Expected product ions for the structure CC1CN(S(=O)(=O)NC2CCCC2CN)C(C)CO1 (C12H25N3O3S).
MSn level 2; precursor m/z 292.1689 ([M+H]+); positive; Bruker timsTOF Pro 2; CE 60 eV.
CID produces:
77.0394:25 [C6H5+]
79.0551:84 [C6H7+]
79.9809:16 [H2NO2S+]
81.0707:100 [C6H9+]
96.0815:12 [C6H10N+]
98.0973:44 [C6H12N+]
109.0073:11
116.1076:86 [C6H14NO+]
